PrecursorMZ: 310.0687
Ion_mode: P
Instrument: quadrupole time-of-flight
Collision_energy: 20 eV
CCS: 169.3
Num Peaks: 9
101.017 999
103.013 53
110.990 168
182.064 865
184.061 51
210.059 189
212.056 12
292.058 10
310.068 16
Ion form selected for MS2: [M+H]+
For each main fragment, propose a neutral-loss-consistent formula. 210.059 C10H12NO2S+, 182.064 C9H12NOS+, 110.990 C5H3OS+, 101.017 C3H5N2S+
m/z 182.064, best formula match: C9H12NOS+
Formula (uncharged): C13H15N3O2S2
What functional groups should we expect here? amide, thiophene, thiazole
Annotated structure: CC(C)C(NC(=O)c1cccs1)C(=O)Nc1nccs1
Compound: 3-methyl-N-(1,3-thiazol-2-yl)-2-[(thiophen-2-yl)formamido]butanamide
